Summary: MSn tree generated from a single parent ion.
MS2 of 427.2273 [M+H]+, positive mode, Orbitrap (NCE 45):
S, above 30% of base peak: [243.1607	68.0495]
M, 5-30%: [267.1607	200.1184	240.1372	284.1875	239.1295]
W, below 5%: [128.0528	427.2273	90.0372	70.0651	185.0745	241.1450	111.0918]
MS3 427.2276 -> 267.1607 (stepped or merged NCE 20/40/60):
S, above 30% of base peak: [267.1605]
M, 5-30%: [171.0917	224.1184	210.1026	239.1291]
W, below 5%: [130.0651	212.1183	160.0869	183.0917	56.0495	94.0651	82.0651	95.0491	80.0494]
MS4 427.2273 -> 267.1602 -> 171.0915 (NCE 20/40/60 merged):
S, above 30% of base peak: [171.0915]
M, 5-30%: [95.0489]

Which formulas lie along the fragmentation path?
C22H31N6OS+ -(C6H12N2OS)-> C16H19N4+ -(C5H8N2)-> C11H11N2+
Question: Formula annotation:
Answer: C22H30N6OS
Question: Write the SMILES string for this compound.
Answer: Cc1cc(N2CCN(C3CNC(C(=O)N4CCSC4)C3)CC2)n(-c2ccccc2)n1
Question: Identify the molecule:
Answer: Teneligliptin
